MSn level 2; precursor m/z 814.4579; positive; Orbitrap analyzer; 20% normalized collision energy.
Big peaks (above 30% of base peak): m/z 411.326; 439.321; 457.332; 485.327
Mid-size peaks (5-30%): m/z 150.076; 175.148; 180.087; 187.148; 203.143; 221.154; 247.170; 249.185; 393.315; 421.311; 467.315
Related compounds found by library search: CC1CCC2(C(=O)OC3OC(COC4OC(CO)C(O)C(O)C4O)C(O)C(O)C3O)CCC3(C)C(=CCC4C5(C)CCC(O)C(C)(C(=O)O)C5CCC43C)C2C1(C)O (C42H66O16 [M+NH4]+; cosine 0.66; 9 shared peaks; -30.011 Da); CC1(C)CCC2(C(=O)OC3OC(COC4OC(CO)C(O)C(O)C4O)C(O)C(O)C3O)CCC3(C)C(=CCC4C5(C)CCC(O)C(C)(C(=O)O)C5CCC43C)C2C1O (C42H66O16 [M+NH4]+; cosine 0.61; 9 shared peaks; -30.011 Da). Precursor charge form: [M+NH4]+. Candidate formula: C41H64O15. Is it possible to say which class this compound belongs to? Prenol lipids / Terpene glycosides. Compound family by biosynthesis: Terpenoids / Triterpenoids / Oleanane triterpenoids. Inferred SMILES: CC1(C)CCC2(C(=O)OC3OC(CO)C(O)C(O)C3O)C(O)CC3(C)C(=CCC4C5(C)CCC(OC6OCC(O)C(O)C6O)C(C)(C(=O)O)C5CCC43C)C2C1. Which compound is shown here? Dianchinenoside B. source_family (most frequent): Caryophyllaceae.
